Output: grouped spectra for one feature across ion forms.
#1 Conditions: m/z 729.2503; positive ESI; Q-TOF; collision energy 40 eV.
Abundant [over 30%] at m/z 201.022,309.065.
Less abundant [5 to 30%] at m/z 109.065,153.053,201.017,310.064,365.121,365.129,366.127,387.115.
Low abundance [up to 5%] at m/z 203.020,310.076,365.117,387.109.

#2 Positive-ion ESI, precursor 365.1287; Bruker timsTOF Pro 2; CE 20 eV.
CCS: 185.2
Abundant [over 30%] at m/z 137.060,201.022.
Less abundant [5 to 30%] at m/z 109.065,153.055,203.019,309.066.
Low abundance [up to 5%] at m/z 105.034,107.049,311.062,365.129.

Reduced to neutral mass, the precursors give 364.1215 from 729.2503 as [2M+H]+; 364.1214 from 365.1287 as [M+H]+.
- Give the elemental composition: C16H20N4O4S
- What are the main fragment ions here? from the [M+H]+ precursor, 309.066 C12H13N4O4S+, 201.022 C8H9O4S+, 137.060 C8H9O2+, 109.065 C7H9O+, 107.049 C7H7O+
- Candidate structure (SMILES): COc1ccc(OC)c(S(=O)(=O)Nc2nn(C(C)(C)C)cc2C#N)c1
